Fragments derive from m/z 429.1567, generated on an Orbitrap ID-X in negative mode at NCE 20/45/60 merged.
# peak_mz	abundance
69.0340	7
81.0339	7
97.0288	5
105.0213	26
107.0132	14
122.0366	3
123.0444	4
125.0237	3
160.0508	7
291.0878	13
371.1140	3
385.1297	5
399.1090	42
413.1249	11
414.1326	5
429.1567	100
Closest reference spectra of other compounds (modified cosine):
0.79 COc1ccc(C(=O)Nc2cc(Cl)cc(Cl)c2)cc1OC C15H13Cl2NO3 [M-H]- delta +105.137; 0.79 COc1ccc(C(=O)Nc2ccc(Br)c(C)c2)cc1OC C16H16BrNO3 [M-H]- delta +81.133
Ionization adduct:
[M-H]-
Empirical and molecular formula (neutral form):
C24H22N4O4
Detected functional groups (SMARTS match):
amide, methoxy, benzene ring, pyridine, pyrimidine
Which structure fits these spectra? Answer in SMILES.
c1cc(C(=O)Nc2ccc(-n3c(C)nc4ncccc4c3=O)cc2C)cc(OC)c1OC
